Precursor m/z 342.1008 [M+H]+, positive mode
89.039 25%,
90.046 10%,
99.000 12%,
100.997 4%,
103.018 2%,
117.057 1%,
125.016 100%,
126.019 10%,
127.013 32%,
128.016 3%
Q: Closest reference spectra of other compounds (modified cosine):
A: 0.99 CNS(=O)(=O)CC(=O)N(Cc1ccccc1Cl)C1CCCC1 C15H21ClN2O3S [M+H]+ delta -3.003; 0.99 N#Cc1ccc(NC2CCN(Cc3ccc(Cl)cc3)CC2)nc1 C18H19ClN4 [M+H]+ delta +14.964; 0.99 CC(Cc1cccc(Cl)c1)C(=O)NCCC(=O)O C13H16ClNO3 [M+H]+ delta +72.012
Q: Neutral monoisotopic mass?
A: 341.0931
Q: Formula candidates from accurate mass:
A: C18H16ClN3O2 (+1.2 ppm), C15H17ClFN3O3 (-2.1 ppm), C10H19F4NO5S (+4.4 ppm); 77 CHNOPSFCl formulas within 10 ppm
Q: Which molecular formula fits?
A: C18H16ClN3O2
Q: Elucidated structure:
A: Cc1noc(-c2ccc(C(=O)N(C)Cc3ccc(Cl)cc3)cc2)n1
Q: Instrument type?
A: Bruker timsTOF Pro 2
Q: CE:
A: 60 eV
Q: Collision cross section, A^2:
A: 187.2
